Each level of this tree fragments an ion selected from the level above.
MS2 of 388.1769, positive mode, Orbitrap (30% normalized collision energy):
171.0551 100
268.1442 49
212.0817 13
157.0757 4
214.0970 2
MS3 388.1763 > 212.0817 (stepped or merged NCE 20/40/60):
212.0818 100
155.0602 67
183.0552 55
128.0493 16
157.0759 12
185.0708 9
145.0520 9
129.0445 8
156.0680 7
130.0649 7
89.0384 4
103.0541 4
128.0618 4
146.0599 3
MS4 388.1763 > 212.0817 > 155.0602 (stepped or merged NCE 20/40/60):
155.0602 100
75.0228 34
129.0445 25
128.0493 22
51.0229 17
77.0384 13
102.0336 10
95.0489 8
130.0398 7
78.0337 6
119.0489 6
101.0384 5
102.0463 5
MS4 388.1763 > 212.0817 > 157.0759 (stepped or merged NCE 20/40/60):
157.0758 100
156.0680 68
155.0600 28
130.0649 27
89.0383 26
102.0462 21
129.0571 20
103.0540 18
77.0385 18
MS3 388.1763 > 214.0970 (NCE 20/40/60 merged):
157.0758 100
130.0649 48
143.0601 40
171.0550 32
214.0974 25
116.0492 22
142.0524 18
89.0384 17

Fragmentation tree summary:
C22H22N5O2+ -(C10H12N2O)-> C12H10N3O+ -(C2H3NO)-> C10H7N2+
C22H22N5O2+ -(C10H12N2O)-> C12H10N3O+ -(C2HNO)-> C10H9N2+
C22H22N5O2+ -(C10H10N2O)-> C12H12N3O+
Ion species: [M+H]+
Which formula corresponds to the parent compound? C22H21N5O2
Can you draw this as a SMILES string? N#Cc1ccnc(OCC2CCCN(C(=O)c3cccc(-n4cccn4)c3)C2)c1
